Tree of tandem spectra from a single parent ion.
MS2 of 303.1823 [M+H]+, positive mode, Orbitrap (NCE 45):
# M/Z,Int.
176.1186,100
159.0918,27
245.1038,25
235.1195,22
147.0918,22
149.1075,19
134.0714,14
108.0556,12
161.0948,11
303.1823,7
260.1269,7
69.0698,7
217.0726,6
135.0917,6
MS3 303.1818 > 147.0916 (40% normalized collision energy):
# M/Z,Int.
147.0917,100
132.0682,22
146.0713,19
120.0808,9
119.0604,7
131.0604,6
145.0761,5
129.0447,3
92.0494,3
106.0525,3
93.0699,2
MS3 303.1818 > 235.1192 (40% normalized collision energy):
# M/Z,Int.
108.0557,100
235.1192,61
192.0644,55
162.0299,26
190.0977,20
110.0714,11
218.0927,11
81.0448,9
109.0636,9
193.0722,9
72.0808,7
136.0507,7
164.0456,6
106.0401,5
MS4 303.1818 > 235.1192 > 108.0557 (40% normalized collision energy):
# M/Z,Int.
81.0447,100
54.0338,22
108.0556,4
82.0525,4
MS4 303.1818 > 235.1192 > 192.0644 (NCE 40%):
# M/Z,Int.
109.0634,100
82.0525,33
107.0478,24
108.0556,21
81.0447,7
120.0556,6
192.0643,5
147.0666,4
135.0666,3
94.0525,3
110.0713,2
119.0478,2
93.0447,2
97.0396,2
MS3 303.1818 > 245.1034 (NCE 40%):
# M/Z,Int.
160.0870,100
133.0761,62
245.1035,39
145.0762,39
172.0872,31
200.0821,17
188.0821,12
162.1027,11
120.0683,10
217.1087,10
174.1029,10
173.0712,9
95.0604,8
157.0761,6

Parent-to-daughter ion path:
C16H23N4O2+ -(C7H12N2O2)-> C9H11N2+
C16H23N4O2+ -(C5H8)-> C11H15N4O2+ -(C6H9NO2)-> C5H6N3+
C16H23N4O2+ -(C5H8)-> C11H15N4O2+ -(C3H7)-> C8H8N4O2+
C16H23N4O2+ -(C4H10)-> C12H13N4O2+
Formula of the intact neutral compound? C16H22N4O2. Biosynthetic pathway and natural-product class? Alkaloids; Histidine alkaloids; Imidazole alkaloids. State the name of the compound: Aurantiamine. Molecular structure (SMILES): C=CC(C)(C)c1[nH]cnc1C=C1NC(=O)C(C(C)C)NC1=O.
